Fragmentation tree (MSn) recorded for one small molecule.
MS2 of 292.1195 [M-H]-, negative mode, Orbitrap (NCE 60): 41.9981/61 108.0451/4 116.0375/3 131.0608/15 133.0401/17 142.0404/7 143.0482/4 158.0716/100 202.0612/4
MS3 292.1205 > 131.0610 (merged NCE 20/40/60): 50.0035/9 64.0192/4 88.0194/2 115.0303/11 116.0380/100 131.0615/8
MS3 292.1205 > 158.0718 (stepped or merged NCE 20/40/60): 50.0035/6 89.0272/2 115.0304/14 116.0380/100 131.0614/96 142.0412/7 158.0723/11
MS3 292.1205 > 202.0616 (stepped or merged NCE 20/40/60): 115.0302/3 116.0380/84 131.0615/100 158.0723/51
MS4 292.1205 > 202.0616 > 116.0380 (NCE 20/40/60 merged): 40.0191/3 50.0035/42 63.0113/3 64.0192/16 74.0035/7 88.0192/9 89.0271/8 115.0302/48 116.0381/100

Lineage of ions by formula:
C16H14N5O- -(C7H6N2O)-> C9H8N3-
formula	C16H15N5O
smiles	c1(-c2cnn(C)c2)cncc(C(=O)Nc2ccnc(C)c2)c1
